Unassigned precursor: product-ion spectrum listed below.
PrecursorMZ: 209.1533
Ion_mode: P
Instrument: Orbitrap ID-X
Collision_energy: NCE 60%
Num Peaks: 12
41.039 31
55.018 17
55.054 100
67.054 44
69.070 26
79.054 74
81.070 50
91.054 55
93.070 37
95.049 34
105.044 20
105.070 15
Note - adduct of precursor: [M+H-H2O]+
Formula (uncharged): C13H22O3
Proposed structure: CC(O)C(C)CCCCCC1C=CC(=O)O1
Any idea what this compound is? (2S)-2-[(6S)-7-hydroxy-6-methyloctyl]-2H-furan-5-one
